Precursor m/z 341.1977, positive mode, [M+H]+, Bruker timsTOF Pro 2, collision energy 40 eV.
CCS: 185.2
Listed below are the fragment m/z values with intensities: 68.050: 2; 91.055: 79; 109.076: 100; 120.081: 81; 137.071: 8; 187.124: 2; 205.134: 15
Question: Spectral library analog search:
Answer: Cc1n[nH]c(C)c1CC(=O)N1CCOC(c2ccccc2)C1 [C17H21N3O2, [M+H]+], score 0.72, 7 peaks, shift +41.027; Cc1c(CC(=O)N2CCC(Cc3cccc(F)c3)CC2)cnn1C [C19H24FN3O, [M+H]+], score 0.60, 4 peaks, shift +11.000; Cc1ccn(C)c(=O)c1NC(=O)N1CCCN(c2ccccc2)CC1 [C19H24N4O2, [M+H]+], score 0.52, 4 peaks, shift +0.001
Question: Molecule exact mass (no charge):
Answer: 340.1899
Question: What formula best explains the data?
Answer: C19H24N4O2
Question: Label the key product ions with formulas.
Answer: 120.081 C8H10N+; 109.076 C6H9N2+; 91.055 C7H7+
Question: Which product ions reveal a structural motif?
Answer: 91.055 = benzyl/tropylium
Question: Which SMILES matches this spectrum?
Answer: Cc1[nH]nc(C)c1CC(=O)N(C)C1CCN(Cc2ccccc2)C1=O
